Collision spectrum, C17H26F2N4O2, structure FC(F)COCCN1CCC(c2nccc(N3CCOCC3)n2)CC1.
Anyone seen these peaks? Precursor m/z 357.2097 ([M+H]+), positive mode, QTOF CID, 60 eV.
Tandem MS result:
147.0921: 14 <C9H11N2+>; 161.1069: 12 <C10H13N2+>; 166.0983: 13; 172.0866: 16 <C10H10N3+>; 188.1182: 15 <C11H14N3+>; 190.1039: 17 <C9H14F2NO+>; 203.1060: 12; 204.1134: 30 <C11H14N3O+>; 216.1130: 15 <C12H14N3O+>; 218.1284: 17 <C12H16N3O+>; 230.1291: 16 <C13H16N3O+>; 232.1448: 100 <C13H18N3O+>
